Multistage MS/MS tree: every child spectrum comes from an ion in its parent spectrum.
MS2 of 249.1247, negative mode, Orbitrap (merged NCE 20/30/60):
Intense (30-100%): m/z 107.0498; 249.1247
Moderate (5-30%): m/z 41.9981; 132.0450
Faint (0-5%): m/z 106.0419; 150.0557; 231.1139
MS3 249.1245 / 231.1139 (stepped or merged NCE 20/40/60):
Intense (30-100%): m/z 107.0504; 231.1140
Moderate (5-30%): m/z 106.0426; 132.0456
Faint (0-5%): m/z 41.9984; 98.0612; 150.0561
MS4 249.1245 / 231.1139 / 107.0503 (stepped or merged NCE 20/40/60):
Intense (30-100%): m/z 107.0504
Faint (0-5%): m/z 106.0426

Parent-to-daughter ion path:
C13H17N2O3-, minus H2O gives C13H15N2O2-, minus C6H8N2O gives C7H7O-
1. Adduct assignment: [M-H]-
2. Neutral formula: C13H18N2O3
3. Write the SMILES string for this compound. Cc1cc(C(=O)NCCCCC(N)=O)ccc1O
